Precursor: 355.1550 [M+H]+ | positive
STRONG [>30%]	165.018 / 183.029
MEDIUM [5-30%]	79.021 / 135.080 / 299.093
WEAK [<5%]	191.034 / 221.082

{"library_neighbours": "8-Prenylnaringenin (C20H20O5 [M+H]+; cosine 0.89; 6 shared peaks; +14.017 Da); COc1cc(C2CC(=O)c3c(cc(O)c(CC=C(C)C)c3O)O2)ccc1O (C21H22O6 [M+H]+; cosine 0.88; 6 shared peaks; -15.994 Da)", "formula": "C21H22O5", "fragments": "299.093 C17H15O5+, 221.082 C12H13O4+, 191.034 C10H7O4+, 165.018 C8H5O4+, 135.080 C9H11O+", "class": "Phenylpropanoids and polyketides > Flavonoids > Flavans", "groups": "ketone, phenol, methoxy, benzene ring, prenyl", "smiles": "O1c2cc(O)c(CC=C(C)C)c(O)c2C(=O)CC1c1ccc(OC)cc1", "name": "5,7-dihydroxy-2-(4-methoxyphenyl)-6-(3-methylbut-2-enyl)-2,3-dihydrochromen-4-one", "instrument": "Orbitrap ID-X", "collision_energy": "NCE 30%"}
